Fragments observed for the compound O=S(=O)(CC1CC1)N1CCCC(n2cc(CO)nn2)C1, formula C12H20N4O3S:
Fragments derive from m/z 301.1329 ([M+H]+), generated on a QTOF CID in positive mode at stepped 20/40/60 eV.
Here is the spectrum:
82.0657,3 C5H8N+; 84.0814,100 C5H10N+; 96.0818,2; 97.0887,3
108.0813,2; 110.0967,11; 122.0969,3; 137.1077,6
138.1282,99; 148.0433,5 C5H10NO2S+; 191.1550,5; 202.0900,48 C9H16NO2S+
255.1168,6; 301.1334,14 C12H21N4O3S+
Ion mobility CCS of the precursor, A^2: 166.7
